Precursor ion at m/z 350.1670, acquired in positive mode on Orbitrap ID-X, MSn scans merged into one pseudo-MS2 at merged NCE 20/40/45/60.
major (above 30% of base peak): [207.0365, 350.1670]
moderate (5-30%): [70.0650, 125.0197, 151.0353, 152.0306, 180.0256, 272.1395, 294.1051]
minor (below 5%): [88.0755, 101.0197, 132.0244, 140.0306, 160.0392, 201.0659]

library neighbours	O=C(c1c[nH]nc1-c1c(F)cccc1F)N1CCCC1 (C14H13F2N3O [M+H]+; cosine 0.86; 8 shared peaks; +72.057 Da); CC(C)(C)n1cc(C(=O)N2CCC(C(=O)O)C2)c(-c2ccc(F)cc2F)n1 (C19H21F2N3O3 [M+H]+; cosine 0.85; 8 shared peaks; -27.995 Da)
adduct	[M+H]+
formula	C18H21F2N3O2
rdbe	9
smiles	CC1(O)CN(C(=O)c2cn(C(C)(C)C)nc2-c2ccc(F)cc2F)C1
